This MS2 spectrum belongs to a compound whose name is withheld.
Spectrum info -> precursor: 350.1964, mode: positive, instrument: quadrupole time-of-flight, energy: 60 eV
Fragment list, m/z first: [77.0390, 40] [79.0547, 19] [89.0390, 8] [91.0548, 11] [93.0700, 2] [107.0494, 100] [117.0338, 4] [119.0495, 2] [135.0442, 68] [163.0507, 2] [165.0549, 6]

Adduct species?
[M+H]+
Annotated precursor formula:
C19H28NO5+
Give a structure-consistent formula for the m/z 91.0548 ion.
C7H7+
Best-fit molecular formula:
C19H27NO5
Groups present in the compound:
carboxylic acid, methoxy, tertiary amine, benzene ring, morpholine
Enter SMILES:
COc1ccc(C(=O)O)cc1CN1CCOCC1CC1CCOCC1
